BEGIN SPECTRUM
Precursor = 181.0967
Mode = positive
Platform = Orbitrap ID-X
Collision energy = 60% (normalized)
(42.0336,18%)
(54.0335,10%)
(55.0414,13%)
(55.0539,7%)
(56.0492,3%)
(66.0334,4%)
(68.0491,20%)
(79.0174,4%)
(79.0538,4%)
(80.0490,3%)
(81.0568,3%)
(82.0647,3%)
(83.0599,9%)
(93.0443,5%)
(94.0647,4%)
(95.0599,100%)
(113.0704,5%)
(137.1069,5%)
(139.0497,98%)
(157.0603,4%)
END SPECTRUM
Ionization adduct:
[M+H]+
Formula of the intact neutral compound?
C9H12N2O2
Compound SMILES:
C1CCCc2c1nn(C)c2C(=O)O
